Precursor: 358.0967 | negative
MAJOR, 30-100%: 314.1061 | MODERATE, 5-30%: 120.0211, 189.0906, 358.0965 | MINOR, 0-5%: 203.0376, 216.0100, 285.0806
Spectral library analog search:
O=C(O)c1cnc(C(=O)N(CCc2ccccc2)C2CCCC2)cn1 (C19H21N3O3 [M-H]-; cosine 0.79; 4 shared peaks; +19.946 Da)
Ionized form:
[M-H]-
Which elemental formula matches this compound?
C18H18ClN3O3
Main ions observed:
314.1061 C17H17ClN3O-, 120.0211 C5H2N3O-
Annotated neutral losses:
CO2 (carbon dioxide) to 314.1061
SMILES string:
O=C(O)c1cnc(C(=O)N(Cc2ccccc2Cl)C2CCCC2)cn1
Instrument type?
Bruker timsTOF Pro 2
Energy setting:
stepped 20/40/60 eV
Collision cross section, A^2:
200.3
